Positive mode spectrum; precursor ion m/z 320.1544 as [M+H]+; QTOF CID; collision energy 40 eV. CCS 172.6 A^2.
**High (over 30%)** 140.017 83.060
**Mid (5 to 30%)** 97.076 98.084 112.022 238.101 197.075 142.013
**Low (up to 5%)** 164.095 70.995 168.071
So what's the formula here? C15H21N5OS
Which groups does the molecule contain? amide; tertiary amine; piperazine; imidazole; thiazole
Assigned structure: Cc1nc(C)c(C(=O)N2CCN(C)C(c3nccn3C)C2)s1
